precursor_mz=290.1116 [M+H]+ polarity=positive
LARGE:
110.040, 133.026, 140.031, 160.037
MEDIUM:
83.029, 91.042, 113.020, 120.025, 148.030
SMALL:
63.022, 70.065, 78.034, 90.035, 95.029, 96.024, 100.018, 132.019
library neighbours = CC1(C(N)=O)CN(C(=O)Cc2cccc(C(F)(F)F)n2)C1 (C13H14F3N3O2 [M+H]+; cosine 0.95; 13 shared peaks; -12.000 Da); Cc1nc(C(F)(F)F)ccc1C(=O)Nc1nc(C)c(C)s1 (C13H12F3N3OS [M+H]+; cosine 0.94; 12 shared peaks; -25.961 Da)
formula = C12H14F3N3O2
fragments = 160.037 C7H5F3N+; 140.031 C7H4F2N+; 120.025 C7H3FN+; 113.020 C6H3F2+; 110.040 C6H5FN+
smiles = C(O)C1CC1NC(=O)NCc1cccc(C(F)(F)F)n1
instrument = Bruker timsTOF Pro 2
collision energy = 60 eV
ccs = 158.2
